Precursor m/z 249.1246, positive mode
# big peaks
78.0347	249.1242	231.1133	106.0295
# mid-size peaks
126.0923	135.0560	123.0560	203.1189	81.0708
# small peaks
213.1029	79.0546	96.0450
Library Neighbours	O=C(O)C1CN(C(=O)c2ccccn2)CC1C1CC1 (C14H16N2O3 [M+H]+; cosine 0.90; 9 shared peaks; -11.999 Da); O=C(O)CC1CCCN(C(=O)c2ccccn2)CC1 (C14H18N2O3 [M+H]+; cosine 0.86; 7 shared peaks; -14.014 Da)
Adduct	[M+H]+
Neutral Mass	248.1161
Candidate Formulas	C12H21ClO3 (-2.4 ppm), C13H16N2O3 (+5.0 ppm), C13H16F4 (-6.0 ppm), C7H17N6O2P (+9.1 ppm); 11 CHNOPSFCl formulas within 10 ppm
Formula	C13H16N2O3
Fragments	231.1133 C13H15N2O2+; 203.1189 C12H15N2O+; 135.0560 C7H7N2O+; 126.0923 C7H12NO+; 123.0560 C6H7N2O+; 106.0295 C6H4NO+; 81.0708 C6H9+; 78.0347 C5H4N+
Smiles	O=C(c1ccccn1)N1CCC(C(=O)O)CC1C
Instrument	Bruker timsTOF Pro 2
Collision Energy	stepped 20/40/60 eV
